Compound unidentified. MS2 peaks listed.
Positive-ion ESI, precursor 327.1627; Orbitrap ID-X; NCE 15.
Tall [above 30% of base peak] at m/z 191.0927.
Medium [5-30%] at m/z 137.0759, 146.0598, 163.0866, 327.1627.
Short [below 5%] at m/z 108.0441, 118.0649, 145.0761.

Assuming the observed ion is [M+H]+, M is 327.1627 - 1.0073 = 326.1554 Da.
Accurate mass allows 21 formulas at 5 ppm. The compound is C18H19FN4O (+3.5 ppm, 11 rings plus double bonds).
Explaining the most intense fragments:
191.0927 C9H11N4O+, loss of C9H9F
137.0759 C9H10F+, loss of C9H10N4O
Assign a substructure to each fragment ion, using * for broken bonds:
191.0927 *n1cc(CC(O)c2ccccn2)nn1
137.0759 *C(C)c1ccc(F)cc1C
With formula C18H19FN4O, the structure that explains the spectrum is Cc1cc(F)ccc1C(C)n1cc(CC(O)c2ccccn2)nn1.
